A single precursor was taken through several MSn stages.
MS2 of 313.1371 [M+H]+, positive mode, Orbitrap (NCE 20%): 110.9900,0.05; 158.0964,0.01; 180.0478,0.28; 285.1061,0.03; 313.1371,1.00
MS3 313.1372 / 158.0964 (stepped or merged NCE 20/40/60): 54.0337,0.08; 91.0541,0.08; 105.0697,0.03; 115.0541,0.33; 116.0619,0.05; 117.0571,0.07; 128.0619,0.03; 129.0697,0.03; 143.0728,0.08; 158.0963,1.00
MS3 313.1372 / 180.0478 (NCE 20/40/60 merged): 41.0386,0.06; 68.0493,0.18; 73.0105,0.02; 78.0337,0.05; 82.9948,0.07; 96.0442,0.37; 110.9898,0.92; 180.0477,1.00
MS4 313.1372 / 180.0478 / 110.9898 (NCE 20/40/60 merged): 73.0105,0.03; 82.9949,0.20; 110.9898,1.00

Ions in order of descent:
C18H21N2OS+, minus C7H9NOS gives C11H12N+
C18H21N2OS+, minus C9H11N gives C9H10NOS+, minus C4H7N gives C5H3OS+
Q: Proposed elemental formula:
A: C18H20N2OS
Q: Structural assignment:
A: O=C(c1ccsc1)N1CCC(N2CCc3ccccc3C2)C1
